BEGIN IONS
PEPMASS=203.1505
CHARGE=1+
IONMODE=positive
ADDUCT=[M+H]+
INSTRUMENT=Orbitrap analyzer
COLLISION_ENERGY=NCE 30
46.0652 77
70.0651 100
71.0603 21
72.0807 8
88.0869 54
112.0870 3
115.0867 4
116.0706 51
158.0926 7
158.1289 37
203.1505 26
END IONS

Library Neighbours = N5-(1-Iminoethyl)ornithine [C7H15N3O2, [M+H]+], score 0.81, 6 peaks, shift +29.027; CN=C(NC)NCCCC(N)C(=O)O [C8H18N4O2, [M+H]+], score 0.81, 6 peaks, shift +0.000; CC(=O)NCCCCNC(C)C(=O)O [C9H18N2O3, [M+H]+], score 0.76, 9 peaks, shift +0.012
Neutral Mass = 202.1430
Candidate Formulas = C8H18N4O2 (+1.2 ppm)
Formula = C8H18N4O2
Fragments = 158.1289 C7H16N3O+, 116.0706 C5H10NO2+, 88.0869 C3H10N3+, 70.0651 C4H8N+, 46.0652 C2H8N+
Np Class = Amino acids and Peptides; Small peptides
Groups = carboxylic acid; primary amine; guanidine
Name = (2S)-2-amino-5-[(N,N-dimethylcarbamimidoyl)amino]pentanoic acid
Smiles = CN(C)C(N)=NCCCC(N)C(=O)O
Reported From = Vicia faba, Caenorhabditis elegans
